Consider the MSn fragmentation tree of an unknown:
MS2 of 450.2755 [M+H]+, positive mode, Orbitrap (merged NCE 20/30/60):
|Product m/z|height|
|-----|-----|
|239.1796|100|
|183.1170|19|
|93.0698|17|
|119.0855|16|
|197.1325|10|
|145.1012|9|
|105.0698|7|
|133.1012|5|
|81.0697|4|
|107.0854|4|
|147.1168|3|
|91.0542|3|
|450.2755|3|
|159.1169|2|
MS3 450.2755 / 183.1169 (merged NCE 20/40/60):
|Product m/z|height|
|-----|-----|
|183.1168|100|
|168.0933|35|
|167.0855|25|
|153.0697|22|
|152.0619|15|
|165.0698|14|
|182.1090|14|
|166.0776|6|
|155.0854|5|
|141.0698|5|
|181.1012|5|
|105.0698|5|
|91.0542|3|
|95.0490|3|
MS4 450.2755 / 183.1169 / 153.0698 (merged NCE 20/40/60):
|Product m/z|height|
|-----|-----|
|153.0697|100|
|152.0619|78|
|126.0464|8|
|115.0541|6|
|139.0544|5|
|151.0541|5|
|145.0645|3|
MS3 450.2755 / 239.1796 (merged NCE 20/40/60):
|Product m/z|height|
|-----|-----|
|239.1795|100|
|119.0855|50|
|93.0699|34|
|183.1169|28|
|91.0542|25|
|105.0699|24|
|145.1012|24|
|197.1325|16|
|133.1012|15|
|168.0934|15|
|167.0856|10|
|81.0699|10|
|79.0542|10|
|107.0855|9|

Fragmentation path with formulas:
C27H36N3O3+, minus C13H21N3O3 gives C14H15+, minus C2H6 gives C12H9+
C27H36N3O3+, minus C9H13N3O3 gives C18H23+
Which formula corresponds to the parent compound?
C27H35N3O3
Give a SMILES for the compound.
C1C2CC3CC(C(=O)N4CCC5(CC4)NC(=O)N(C)C5=O)(C2)CC1(c1ccc(C)c(C)c1)C3
